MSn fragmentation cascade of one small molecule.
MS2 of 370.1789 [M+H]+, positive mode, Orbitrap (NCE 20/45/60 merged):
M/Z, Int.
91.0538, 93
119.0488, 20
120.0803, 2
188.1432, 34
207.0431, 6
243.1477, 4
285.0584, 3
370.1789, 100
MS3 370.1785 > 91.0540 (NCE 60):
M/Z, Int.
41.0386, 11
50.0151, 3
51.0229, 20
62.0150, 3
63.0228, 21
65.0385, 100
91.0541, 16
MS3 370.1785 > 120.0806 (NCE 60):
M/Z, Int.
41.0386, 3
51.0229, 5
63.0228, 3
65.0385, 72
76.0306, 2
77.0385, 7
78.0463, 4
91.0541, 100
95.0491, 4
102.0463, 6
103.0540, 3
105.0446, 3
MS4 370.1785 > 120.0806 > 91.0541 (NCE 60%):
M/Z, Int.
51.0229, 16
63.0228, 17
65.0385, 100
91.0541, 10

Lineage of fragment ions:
C20H25ClN5+ -(C13H18ClN5)-> C7H7+
C20H25ClN5+ -(C12H15ClN4)-> C8H10N+ -(CH3N)-> C7H7+
Suggest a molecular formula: C20H24ClN5. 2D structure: CC1CCN(Cc2ccccc2)CC1N(C)c1nc(Cl)nc2[nH]ccc12.
